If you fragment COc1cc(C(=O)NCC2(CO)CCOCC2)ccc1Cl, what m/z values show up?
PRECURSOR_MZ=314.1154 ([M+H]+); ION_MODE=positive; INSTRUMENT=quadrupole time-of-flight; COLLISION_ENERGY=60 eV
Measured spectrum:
(125.9872; 1.00) <C6H3ClO+>
(110.9998; 0.81) <C6H4Cl+>
(141.0102; 0.58) <C7H6ClO+>
(77.0387; 0.49) <C6H5+>
(169.0051; 0.27) <C8H6ClO2+>
(75.0229; 0.17) <C6H3+>
(113.0149; 0.10) <C6H6Cl+>
(74.0148; 0.10) <C6H2+>
Collision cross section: 234.5
